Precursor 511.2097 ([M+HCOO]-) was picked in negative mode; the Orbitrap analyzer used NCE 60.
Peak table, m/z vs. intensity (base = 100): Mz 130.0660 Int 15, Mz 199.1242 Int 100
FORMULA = C27H26N6O2
FRAGMENTS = 199.1242 C13H15N2-, 130.0660 C9H8N-
SMILES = O=C(Nc1cccc(Cn2nc3ccccn3c2=O)c1)N1CCCC(c2cc3ccccc3[nH]2)C1
